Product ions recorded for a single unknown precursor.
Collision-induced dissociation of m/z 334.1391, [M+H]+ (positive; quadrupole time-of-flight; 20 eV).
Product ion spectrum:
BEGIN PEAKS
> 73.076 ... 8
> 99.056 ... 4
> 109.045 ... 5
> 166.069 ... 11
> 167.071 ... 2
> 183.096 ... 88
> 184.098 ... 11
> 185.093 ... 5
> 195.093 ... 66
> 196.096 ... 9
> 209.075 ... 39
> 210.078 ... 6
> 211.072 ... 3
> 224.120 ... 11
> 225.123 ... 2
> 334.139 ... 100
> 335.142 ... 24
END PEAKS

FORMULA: C17H20FN3OS
SMILES: O=C(NCCN1CCc2sccc2C1)NCc1ccc(F)cc1
